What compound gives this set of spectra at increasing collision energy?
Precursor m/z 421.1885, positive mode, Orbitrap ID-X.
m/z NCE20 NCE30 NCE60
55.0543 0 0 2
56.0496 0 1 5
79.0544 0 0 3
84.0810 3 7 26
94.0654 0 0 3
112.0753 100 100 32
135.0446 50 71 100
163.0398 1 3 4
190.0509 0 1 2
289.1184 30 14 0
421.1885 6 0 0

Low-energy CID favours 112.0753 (C6H10NO+), whereas high-energy CID favours 135.0446 (C8H7O2+).
1. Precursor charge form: [M+H]+
2. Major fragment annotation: 135.0446 C8H7O2+; 112.0753 C6H10NO+; 84.0810 C5H10N+
3. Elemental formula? C23H24N4O4
4. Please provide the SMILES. Cc1ccccc1-c1noc(N2CCC(C(=O)NCc3ccc4c(c3)OCO4)CC2)n1
5. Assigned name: N-[(2H-1,3-BENZODIOXOL-5-YL)METHYL]-1-[3-(2-METHYLPHENYL)-1,2,4-OXADIAZOL-5-YL]PIPERIDINE-4-CARBOXAMIDE
